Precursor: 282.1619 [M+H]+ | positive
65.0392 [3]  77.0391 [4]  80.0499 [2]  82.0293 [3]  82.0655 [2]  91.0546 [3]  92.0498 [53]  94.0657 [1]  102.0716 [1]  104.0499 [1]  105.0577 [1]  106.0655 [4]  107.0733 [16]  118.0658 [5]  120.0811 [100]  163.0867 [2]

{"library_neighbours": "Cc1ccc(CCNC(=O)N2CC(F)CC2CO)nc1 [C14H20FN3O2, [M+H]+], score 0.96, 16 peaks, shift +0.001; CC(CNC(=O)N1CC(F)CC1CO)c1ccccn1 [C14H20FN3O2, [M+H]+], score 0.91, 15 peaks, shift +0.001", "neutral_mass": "281.1540", "formula": "C14H20FN3O2", "precursor_ion": "C14H21FN3O2+", "fragments": "120.0811 C8H10N+, 118.0658 C5H9FNO+, 107.0733 C7H9N+, 106.0655 C7H8N+, 92.0498 C6H6N+", "smiles": "Cc1cccnc1CCNC(=O)N1CC(F)CC1CO", "instrument": "Bruker timsTOF Pro 2", "collision_energy": "60 eV", "ccs": "165.1"}
